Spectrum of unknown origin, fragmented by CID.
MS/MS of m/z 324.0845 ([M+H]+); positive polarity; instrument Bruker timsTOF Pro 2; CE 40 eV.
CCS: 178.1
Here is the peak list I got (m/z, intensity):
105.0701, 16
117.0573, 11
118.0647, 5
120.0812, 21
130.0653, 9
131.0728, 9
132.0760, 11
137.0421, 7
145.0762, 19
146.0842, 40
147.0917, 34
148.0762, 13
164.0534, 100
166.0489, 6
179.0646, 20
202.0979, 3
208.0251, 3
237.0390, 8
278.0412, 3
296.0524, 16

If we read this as [M+H]+, the neutral should be 324.0845 - 1.0073 = 323.0772 Da.
Only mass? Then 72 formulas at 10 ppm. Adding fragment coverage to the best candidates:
C7H14F4N5O3P +0.6 ppm, 57%
C9H12F3N7OS -1.2 ppm, 59%
C11H10FN7O4 -1.9 ppm, 60%
C14H17N3O2S2 +3.1 ppm, 60%
C12H14N5O4P -3.5 ppm, 57%
Both C14H17N3O2S2 and C11H10FN7O4 annotate the same product ions, yet the formula is C14H17N3O2S2 (+3.1 ppm, RDBE 8).
Diagnostic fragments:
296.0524 C12H14N3O2S2+, loss of ethylene (C2H4)
278.0412 C12H12N3OS2+, loss of ethanol (C2H6O)
120.0812 C8H10N+, loss of C6H8N2O2S2
118.0647 C8H8N+, loss of C6H10N2O2S2
105.0701 C8H9+, loss of C6H9N3O2S2
Formula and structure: C14H17N3O2S2; c1(Nc2cccc(C)c2C)nnc(SCC(=O)OCC)s1
